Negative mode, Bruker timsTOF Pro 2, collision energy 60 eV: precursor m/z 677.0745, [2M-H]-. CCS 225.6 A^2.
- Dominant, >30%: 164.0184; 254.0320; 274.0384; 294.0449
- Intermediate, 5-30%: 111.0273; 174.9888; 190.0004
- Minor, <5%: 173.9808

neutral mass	339.0411
formula	C12H15F2NO4S2
smiles	Cc1cc(C)c(S(=O)(=O)N2CCC(F)(F)C(C(=O)O)C2)s1
name	1-[(3,5-dimethylthiophen-2-yl)sulfonyl]-4,4-difluoropiperidine-3-carboxylic acid
